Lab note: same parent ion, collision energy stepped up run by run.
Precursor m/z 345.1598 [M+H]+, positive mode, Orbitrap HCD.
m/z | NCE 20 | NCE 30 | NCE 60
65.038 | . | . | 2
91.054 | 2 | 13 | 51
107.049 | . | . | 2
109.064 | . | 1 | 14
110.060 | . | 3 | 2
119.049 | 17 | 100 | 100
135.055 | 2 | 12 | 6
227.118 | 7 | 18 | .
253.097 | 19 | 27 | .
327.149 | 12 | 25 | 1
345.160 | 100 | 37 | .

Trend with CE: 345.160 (C22H21N2O2+) dominant early, 119.049 (C8H7O+) dominant late.
Q: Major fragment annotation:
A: 327.149 C22H19N2O+, 253.097 C15H13N2O2+, 227.118 C14H15N2O+, 135.055 C7H7N2O+, 119.049 C8H7O+, 91.054 C7H7+
Q: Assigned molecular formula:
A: C22H20N2O2
Q: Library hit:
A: 2-methyl-N-{3-[(phenylacetyl)amino]phenyl}benzamide
Q: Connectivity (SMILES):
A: Cc1ccccc1C(=O)Nc1cccc(NC(=O)Cc2ccccc2)c1
